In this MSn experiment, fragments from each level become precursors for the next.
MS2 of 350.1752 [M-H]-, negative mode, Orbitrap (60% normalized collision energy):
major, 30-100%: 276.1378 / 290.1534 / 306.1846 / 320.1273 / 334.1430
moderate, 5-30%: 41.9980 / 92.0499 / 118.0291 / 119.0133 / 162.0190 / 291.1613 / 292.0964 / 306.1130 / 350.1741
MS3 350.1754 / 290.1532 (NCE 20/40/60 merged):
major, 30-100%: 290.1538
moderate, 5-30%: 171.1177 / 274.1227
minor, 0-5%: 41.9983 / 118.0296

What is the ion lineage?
C22H24NO3-, minus C2H4O2 gives C20H20NO-
Q: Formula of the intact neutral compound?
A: C22H25NO3
Q: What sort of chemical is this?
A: Anilides
Q: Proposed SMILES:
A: CC1(C)CCC(C)(C)c2cc(C(=O)Nc3ccc(C(=O)O)cc3)ccc21
